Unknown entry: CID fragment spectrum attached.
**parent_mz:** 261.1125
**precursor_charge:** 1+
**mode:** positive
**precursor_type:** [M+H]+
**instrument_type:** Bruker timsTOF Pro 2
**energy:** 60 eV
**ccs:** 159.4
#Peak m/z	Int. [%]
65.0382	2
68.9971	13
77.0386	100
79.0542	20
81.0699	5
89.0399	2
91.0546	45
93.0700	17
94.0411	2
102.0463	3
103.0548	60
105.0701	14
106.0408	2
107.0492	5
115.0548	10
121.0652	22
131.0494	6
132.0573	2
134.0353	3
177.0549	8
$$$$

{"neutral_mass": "260.1049", "precursor_ion": "C15H17O4+", "fragments": "115.0548 C9H7+; 103.0548 C8H7+; 77.0386 C6H5+", "formula": "C15H16O4", "groups": "benzene ring", "smiles": "Cc1cc(=O)oc2cc(OCC3CCCO3)ccc12", "name": "4-methyl-7-[(oxolan-2-yl)methoxy]-2H-chromen-2-one"}
